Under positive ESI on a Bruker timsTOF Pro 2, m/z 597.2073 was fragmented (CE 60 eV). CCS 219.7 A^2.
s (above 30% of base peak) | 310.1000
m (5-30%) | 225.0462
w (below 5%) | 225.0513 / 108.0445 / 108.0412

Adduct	[2M+Na]+
Formula	C15H17N3OS
Fragments	225.0462 C11H10N2NaS+, 108.0445 C6H6NO+
Groups	amide; tertiary amine; benzene ring; thiazole
Smiles	n1c(-c2ccccc2)csc1CN1CC(C(=O)NC)C1
